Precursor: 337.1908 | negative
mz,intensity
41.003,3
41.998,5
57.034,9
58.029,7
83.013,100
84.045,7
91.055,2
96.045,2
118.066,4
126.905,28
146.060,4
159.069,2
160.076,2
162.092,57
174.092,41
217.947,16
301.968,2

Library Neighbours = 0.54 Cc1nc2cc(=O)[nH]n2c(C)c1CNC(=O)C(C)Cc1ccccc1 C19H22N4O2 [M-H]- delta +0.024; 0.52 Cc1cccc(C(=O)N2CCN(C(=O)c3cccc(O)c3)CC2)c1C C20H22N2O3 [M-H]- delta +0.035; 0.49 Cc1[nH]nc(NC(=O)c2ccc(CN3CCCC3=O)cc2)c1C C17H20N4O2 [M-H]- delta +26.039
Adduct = [M-H]-
Neutral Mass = 338.1994
Candidate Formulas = C13H30N4O4S (-2.1 ppm), C19H25F3N2 (+3.2 ppm), C21H26N2O2 (-4.0 ppm); 16 CHNOPSFCl formulas within 5 ppm
Formula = C21H26N2O2
Smiles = CC(NC(=O)CCCC(=O)NC(C)c1ccccc1)c1ccccc1
Instrument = Orbitrap ID-X
Collision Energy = NCE 45%
